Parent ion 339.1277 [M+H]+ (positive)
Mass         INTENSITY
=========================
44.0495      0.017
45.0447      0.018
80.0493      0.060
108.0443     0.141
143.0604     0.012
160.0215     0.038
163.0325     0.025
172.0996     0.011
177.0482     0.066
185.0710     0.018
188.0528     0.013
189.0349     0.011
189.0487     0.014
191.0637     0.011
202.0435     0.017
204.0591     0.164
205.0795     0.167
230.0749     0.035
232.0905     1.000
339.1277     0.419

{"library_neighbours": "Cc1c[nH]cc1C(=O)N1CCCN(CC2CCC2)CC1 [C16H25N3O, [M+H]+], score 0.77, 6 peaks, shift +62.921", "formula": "C18H18N4OS", "rdbe": "12", "smiles": "c1cnc2c(c1)CN(c1ncnc3sc4c(c13)CCCC4)CCO2", "instrument": "Orbitrap ID-X", "collision_energy": "NCE 20/45/60 merged"}
